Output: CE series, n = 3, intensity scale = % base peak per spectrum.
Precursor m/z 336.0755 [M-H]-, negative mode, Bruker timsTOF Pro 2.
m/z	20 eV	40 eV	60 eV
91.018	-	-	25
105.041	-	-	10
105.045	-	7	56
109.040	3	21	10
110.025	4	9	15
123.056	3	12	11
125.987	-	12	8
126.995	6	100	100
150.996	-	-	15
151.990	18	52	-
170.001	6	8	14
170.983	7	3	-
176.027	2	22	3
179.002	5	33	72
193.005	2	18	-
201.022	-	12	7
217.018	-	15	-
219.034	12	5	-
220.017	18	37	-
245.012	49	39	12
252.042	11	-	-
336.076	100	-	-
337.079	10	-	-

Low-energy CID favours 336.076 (C15H15ClN3O4-), whereas high-energy CID favours 126.995 (C6H4ClO-).
What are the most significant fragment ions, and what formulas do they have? 252.042 C12H11ClNO3-; 245.012 C12H6ClN2O2-; 220.017 C11H7ClNO2-; 193.005 C10H6ClO2-; 176.027 C10H7ClN-; 170.001 C7H5ClNO2-; 151.990 C7H3ClNO-; 150.996 C8H4ClO-. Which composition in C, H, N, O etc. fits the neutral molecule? C15H16ClN3O4. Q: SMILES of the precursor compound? COC1CC(c2nc(C)no2)N(C(=O)c2ccc(Cl)cc2O)C1.
